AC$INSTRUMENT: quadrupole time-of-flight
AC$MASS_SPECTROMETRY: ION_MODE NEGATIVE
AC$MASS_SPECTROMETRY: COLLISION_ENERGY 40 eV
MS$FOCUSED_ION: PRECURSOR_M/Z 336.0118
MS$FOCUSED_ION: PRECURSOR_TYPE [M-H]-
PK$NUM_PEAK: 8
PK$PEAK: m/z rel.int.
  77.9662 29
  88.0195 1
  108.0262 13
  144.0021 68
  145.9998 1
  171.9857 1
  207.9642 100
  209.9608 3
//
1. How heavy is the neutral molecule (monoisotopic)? 337.0187
2. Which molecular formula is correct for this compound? C12H13ClFNO5S
3. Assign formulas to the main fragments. 207.9642 C6H4ClFNO2S-; 77.9662 NO2S-
4. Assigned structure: O=C(O)CC1(NS(=O)(=O)c2cc(F)ccc2Cl)CCOC1
5. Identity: 2-[3-(2-chloro-5-fluorobenzenesulfonamido)oxolan-3-yl]acetic acid
